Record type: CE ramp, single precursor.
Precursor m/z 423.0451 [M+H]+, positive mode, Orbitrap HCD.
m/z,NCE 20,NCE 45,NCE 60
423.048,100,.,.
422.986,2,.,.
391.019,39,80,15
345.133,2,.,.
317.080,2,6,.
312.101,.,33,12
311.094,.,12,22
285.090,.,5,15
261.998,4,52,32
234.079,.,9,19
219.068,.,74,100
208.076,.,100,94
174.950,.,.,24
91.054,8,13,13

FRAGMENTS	391.019 C19H12BrN4O+; 312.101 C19H12N4O+; 311.094 C19H11N4O+; 91.054 C7H7+
FORMULA	C20H15BrN4O2
NAME	METHYL 2-({6-BROMO-2-PHENYLIMIDAZO[1,2-A]PYRAZIN-3-YL}AMINO)BENZOATE
SMILES	c12cnc(Br)cn1c(Nc1ccccc1C(=O)OC)c(-c1ccccc1)n2
